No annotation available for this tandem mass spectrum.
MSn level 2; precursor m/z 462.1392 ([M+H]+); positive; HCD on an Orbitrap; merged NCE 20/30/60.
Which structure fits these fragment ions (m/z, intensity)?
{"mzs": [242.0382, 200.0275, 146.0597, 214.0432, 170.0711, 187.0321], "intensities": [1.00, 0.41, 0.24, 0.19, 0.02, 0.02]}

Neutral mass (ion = [M+H]+): 462.1392 - 1.0073 = 461.1319 Da.
Of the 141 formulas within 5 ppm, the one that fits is C24H20FN5O2S (-0.5 ppm, RDBE 17).
Reading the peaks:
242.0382 C12H8N3OS+, loss of C12H13FN2O
214.0432 C11H8N3S+, loss of C13H13FN2O2
200.0275 C10H6N3S+, loss of C14H15FN2O2
146.0597 C9H8NO+, loss of C15H13FN4OS
Rough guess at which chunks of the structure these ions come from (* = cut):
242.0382 *C(=O)CSc1nnc2ccc3ccccc3n12
214.0432 *CSc1nnc2ccc3ccccc3n12
200.0275 *Sc1nnc2ccc3ccccc3n12
So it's c1(SCC(=O)N2CCC(c3noc4ccc(F)cc34)CC2)nnc2ccc3ccccc3n12, which fits C24H20FN5O2S.
